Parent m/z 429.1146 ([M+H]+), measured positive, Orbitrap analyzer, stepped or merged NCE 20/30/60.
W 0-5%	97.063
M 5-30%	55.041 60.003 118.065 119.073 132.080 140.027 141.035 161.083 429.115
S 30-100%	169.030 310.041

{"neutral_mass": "428.1074", "candidate_formulas": "C21H21ClN4O2S (-0.1 ppm), C19H15ClF2N8 (-0.7 ppm), C14H24ClF3O9 (+2.9 ppm), C11H22F2N2O13 (-3.9 ppm); 140 CHNOPSFCl formulas within 5 ppm", "formula": "C21H21ClN4O2S", "fragments": "310.041 C13H13ClN3O2S+; 141.035 C5H7N3S+; 140.027 C5H6N3S+; 132.080 C9H10N+; 119.073 C8H9N+", "smiles": "Cc1cc(OCc2nnc(SCC(=O)N3CCc4ccccc43)n2C)ccc1Cl"}
